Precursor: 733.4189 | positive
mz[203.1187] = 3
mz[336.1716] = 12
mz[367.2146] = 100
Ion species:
[2M+H]+
Chemical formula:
C21H26N4O2
Formula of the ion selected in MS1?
C42H53N8O4+
Peak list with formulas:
367.2146 C21H27N4O2+; 336.1716 C20H22N3O2+
DBE:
11
Resolved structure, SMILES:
CNC(=O)c1ccc(CNC(=O)c2ccc(N3CCC(C)CC3)nc2)cc1
Instrument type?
Bruker timsTOF Pro 2
Energy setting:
stepped 20/40/60 eV
Collision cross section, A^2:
268.7
